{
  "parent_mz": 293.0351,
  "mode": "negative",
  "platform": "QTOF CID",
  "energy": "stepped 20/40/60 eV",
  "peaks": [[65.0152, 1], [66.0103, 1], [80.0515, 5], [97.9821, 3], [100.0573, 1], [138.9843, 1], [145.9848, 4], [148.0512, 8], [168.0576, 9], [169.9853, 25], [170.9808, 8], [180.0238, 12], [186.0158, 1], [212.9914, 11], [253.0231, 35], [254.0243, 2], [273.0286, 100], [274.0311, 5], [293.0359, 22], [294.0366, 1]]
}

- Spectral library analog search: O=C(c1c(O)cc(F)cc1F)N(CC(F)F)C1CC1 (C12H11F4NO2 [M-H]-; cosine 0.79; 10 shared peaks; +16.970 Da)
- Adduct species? [M-H]-
- neutral_monoisotopic_mass: 294.0421
- Provide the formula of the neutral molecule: C9H12F2N4OS2
- Main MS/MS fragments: 273.0286 C9H10FN4OS2-, 253.0231 C9H9N4OS2-, 180.0238 C7H6N3OS-
- Which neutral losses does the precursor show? FH (hydrogen fluoride) to 273.0286
- In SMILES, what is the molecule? CSc1nsc(NC(=O)N(CC(F)F)C2CC2)n1
- Identity: 3-cyclopropyl-3-(2,2-difluoroethyl)-1-[3-(methylsulfanyl)-1,2,4-thiadiazol-5-yl]urea
